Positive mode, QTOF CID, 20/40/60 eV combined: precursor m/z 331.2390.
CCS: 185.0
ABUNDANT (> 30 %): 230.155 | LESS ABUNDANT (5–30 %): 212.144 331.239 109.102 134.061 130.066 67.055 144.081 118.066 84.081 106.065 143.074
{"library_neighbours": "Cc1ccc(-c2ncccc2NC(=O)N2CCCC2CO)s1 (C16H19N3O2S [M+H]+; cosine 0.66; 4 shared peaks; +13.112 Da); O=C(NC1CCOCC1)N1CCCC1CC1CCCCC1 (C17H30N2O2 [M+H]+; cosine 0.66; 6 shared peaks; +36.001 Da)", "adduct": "[M+H]+", "candidate_formulas": "C20H30N2O2 (+3.0 ppm), C15H30F4N2O (+7.0 ppm), C13H27FN8O (+7.7 ppm); 13 CHNOPSFCl formulas within 10 ppm", "formula": "C20H30N2O2", "fragments": "230.155 C15H20NO+, 212.144 C15H18N+, 134.061 C8H8NO+, 130.066 C9H8N+, 109.102 C8H13+", "diagnostic_ions": "84.081 = tetrahydropyridinium (piperidine type)", "rdbe": "7", "smiles": "O=C(c1ccccc1NCCCC1CCCC1)N1CCCC(O)C1", "name": "1-{2-[(3-cyclopentylpropyl)amino]benzoyl}piperidin-3-ol"}
